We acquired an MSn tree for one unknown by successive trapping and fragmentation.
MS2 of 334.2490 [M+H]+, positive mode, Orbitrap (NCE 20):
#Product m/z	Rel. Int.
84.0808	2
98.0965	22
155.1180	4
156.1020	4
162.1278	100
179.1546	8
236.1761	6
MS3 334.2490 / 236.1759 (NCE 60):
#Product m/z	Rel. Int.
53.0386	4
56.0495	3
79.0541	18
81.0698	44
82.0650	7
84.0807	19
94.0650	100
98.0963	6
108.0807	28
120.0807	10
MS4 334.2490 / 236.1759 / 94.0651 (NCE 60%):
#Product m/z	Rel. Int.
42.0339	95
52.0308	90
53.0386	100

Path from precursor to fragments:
C19H32N3O2+, minus C6H10O gives C13H22N3O+, minus C7H14N2O gives C6H8N+
Which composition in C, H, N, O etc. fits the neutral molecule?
C19H31N3O2
SMILES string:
Cn1cccc1C1CCCCCN1C(=O)CNC(=O)CC(C)(C)C
